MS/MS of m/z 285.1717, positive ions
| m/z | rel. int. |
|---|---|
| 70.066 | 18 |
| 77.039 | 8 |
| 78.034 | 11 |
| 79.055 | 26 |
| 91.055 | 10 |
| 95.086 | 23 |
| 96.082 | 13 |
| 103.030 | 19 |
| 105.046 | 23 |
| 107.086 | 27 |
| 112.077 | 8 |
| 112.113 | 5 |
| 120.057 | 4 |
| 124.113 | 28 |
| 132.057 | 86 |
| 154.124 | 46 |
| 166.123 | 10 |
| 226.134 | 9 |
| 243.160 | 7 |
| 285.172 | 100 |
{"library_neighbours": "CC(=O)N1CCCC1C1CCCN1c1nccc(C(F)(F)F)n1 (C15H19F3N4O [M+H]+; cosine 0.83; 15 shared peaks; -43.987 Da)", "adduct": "[M+H]+", "candidate_formulas": "C16H20N4O (+2.5 ppm), C8H24N6O3S (+4.8 ppm), C12H26ClFN2O2 (-8.0 ppm); 16 CHNOPSFCl formulas within 10 ppm", "formula": "C16H20N4O", "diagnostic_ions": "70.066 = pyrrolinium (proline/pyrrolidine immonium)", "smiles": "CC(=O)N1CCCC1C1CCCN1c1ncccc1C#N", "instrument": "Bruker timsTOF Pro 2", "collision_energy": "stepped 20/40/60 eV", "ccs": "163.3"}
